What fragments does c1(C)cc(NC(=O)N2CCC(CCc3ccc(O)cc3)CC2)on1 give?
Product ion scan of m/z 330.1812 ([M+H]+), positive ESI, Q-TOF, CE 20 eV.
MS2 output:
MZ <- c(107.050, 125.035, 126.092, 133.065, 147.081, 187.112, 189.128, 206.154, 231.150, 232.134, 289.155, 330.181)
intensity <- c(136, 277, 23, 121, 65, 178, 192, 556, 26, 1000, 25, 626)
